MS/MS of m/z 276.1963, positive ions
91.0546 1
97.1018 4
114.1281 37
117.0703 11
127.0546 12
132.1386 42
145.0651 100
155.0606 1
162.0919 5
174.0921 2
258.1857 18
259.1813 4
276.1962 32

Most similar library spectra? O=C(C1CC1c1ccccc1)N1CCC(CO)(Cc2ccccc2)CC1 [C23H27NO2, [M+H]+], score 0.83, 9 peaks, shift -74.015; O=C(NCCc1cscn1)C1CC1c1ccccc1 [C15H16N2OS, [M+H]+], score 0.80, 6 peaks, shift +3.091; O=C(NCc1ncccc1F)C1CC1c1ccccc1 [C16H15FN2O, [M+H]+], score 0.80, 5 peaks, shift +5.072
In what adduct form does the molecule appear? [M+H]+
Formula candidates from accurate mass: C10H25N7S (-0.7 ppm), C17H25NO2 (+1.8 ppm), C12H26ClN5 (+4.9 ppm), C10H22FN7O (+7.4 ppm); 5 CHNOPSFCl formulas within 10 ppm
Identify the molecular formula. C17H25NO2
Losses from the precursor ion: H2O (water) to 258.1857
Tentative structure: CCC(CC)(CO)CNC(=O)C1CC1c1ccccc1
MS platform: Bruker timsTOF Pro 2
CE: 20 eV
Collision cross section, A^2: 172.8
